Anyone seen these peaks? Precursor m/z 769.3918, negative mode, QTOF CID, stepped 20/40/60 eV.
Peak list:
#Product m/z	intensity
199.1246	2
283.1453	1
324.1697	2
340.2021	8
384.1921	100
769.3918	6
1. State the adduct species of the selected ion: [2M-H]-
2. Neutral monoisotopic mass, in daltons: 385.2002
3. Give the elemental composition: C21H27N3O4
4. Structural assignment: Cc1nn(-c2ccc(C(=O)NC(C)C3CCOC3)cc2)c(C)c1CCC(=O)O
